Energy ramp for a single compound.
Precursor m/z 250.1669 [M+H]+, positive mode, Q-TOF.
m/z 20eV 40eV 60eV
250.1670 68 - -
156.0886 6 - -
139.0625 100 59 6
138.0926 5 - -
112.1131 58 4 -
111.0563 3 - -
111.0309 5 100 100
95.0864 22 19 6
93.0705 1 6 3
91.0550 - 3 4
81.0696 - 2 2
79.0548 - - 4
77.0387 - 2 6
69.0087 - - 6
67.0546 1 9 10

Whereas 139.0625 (C5H7N4O+) is the most intense fragment under gentle conditions, 111.0309 (C3H3N4O+) prevails under harsh ones.
- Which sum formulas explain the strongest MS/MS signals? 139.0625 C5H7N4O+; 112.1131 C7H14N+; 111.0309 C3H3N4O+; 95.0864 C7H11+
- Suggest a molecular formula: C12H19N5O
- Suggested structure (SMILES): N(C(=O)N1CC2(CCCC2)C1)c1cn(CC)nn1
